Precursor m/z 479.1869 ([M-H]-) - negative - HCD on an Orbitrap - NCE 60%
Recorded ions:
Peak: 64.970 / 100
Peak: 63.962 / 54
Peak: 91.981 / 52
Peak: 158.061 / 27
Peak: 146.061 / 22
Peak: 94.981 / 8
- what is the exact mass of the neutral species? 480.1944
- Give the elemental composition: C24H28N6O3S
- Structure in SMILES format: [nH]1c(C)cc2cc(Oc3ccnc(Nc4cccc(CS(=O)(=O)NCCN(C)C)c4)n3)ccc12
- Record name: Sulfatinib
